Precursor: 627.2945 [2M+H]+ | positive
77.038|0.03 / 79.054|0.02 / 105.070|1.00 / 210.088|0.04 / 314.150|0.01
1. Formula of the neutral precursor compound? C17H19N3O3
2. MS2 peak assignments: 210.088 C9H12N3O3+; 105.070 C8H9+; 77.038 C6H5+
3. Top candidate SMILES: C(c1ccc(C)cc1)n1nc2c(cc1=O)CN(C(=O)OC)CC2
4. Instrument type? Bruker timsTOF Pro 2
5. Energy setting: 60 eV
6. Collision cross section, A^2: 246.7
